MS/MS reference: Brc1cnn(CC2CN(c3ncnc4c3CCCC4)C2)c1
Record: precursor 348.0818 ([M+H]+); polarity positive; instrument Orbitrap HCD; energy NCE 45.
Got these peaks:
m/z: 134.0713,135.0917,150.1026,158.9553,162.1026,198.9867,202.1340,348.0817
height: 64,32,84,32,1000,219,479,267
